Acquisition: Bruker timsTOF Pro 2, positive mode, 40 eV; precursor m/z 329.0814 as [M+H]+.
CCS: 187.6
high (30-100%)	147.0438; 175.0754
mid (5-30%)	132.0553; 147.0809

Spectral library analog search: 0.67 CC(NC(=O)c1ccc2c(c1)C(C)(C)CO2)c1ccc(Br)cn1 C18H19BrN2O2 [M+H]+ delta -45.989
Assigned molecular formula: C15H18Cl2N2O2
Functional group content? amide, lactam, benzene ring, piperazine, aryl chloride
Predicted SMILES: CCC1C(=O)NCCN1C(=O)CCc1cccc(Cl)c1Cl
What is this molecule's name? 4-[3-(2,3-dichlorophenyl)propanoyl]-3-ethylpiperazin-2-one
